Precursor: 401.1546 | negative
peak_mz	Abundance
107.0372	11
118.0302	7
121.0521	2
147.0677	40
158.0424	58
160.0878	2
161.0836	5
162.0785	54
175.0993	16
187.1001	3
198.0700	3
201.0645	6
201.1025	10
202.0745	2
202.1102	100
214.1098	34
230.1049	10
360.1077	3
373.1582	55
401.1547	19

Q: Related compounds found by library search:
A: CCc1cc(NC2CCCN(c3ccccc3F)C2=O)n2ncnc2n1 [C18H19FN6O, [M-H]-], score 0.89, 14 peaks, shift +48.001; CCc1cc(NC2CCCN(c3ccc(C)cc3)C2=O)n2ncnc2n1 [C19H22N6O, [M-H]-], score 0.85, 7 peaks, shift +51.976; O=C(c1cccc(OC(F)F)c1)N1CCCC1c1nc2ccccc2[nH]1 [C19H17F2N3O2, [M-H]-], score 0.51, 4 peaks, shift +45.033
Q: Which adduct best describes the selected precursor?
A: [M-H]-
Q: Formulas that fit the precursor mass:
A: C13H25ClF6N4O (-0.6 ppm), C19H20F2N6O2 (+0.7 ppm), C18H24F2N2O6 (+4.1 ppm), C19H23FN6OS (-4.8 ppm); 131 CHNOPSFCl formulas within 10 ppm
Q: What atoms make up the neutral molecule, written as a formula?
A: C19H20F2N6O2
Q: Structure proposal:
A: CCc1cc(NC2CCCN(c3ccc(OC(F)F)cc3)C2=O)n2ncnc2n1
Q: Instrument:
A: Bruker timsTOF Pro 2
Q: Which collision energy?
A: 40 eV
Q: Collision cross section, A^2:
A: 210.1
